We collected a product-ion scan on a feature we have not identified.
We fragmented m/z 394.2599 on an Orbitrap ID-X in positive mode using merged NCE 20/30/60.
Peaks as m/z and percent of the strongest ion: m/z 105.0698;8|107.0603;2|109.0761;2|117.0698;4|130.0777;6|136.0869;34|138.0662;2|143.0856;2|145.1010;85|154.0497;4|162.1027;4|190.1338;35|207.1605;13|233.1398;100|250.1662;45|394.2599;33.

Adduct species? [M+H]+
What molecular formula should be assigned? C23H31N5O
Suggested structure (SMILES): N(C(=O)NC1CCN(c2cc(C)nc(C)n2)CC1)C1CCCc2ccc(C)cc21
